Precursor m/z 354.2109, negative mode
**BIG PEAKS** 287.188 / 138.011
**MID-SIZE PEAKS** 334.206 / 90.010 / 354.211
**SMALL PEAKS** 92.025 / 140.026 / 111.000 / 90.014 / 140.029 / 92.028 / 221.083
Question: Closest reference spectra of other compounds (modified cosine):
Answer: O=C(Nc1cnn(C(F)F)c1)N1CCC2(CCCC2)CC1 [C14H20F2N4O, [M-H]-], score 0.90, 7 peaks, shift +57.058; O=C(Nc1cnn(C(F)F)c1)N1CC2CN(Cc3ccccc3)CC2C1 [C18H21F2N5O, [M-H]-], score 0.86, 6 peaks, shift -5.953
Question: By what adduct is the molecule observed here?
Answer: [M-H]-
Question: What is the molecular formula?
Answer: C17H27F2N5O
Question: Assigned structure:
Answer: CC1CCN(CC2CCCN(C(=O)Nc3cnn(C(F)F)c3)C2)CC1
Question: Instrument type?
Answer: Bruker timsTOF Pro 2
Question: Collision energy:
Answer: 40 eV
Question: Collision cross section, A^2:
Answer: 190.9
